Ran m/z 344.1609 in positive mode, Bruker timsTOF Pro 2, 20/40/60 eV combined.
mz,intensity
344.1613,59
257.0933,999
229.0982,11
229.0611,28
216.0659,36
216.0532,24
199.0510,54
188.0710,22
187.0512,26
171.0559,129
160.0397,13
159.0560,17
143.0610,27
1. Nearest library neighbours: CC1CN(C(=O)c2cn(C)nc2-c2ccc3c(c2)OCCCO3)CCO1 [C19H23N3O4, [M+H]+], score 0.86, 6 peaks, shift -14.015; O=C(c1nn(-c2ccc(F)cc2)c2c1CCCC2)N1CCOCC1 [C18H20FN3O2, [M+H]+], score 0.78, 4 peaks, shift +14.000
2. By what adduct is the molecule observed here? [M+H]+
3. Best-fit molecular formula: C18H21N3O4
4. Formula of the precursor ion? C18H22N3O4+
5. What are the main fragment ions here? 257.0933 C14H13N2O3+, 199.0510 C11H7N2O2+, 171.0559 C10H7N2O+
6. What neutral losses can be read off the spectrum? C4H9NO (morpholine) to 257.0933
7. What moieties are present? amide; benzene ring; morpholine; pyrazole
8. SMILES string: Cn1cc(C(=O)N2CCOCC2)c(-c2ccc3c(c2)OCCCO3)n1
